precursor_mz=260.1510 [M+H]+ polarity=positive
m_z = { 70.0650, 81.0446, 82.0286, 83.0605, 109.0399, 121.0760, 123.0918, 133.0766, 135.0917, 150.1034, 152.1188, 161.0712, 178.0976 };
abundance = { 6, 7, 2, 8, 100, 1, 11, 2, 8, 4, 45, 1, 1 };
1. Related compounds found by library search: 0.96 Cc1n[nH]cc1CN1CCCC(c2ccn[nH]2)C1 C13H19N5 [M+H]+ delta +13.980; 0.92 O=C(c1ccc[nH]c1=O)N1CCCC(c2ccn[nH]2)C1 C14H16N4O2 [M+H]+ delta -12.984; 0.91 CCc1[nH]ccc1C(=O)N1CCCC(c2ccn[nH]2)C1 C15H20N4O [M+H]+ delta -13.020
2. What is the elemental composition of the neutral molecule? C13H17N5O
3. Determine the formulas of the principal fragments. 152.1188 C8H14N3+, 123.0918 C7H11N2+, 109.0399 C5H5N2O+
4. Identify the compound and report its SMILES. Cc1[nH]ncc1C(=O)N1CCCC(c2ccn[nH]2)C1
5. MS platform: Bruker timsTOF Pro 2
6. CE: 40 eV
7. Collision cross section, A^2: 156.8
